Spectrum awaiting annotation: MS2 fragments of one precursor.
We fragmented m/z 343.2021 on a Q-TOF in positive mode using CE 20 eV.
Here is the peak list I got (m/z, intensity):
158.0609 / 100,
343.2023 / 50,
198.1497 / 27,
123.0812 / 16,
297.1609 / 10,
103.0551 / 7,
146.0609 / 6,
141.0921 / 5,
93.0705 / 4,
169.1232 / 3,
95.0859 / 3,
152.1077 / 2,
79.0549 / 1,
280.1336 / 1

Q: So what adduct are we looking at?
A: [M+H]+
Q: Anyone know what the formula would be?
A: C20H26N2O3
Q: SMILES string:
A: CCOC1CC(NCc2ncc(-c3ccccc3)o2)C12CCOCC2
